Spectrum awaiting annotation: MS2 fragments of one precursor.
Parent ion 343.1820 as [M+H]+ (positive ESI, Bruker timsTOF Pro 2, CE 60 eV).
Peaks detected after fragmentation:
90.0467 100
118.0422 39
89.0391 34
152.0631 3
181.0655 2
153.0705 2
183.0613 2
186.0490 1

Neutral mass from [M+H]+: 343.1820 - 1.0073 = 342.1747 Da.
Mass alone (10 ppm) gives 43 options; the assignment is C20H23FN2O2, error +1.1 ppm, RDBE 10.
Candidate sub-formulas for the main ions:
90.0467 C7H6+, loss of C13H18FN2O2
89.0391 C7H5+, loss of C13H19FN2O2
Record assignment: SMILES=CC1CC(N)CCN1C(=O)c1cccc(COc2cccc(F)c2)c1; formula=C20H23FN2O2
